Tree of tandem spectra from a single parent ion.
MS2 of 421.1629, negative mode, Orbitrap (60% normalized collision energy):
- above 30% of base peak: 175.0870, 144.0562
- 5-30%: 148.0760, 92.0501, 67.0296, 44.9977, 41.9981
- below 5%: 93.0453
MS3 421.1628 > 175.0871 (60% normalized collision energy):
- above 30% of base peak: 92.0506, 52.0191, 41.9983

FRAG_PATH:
C21H21N6O4- -(C11H10N4O3)-> C10H11N2O-
So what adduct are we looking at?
[M+HCOO]-
Which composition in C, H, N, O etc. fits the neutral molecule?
C20H20N6O2
Deduced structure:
C(NC(=O)Nc1cccc(C(=O)NC2CC2)c1)c1cccnc1-n1ccnc1
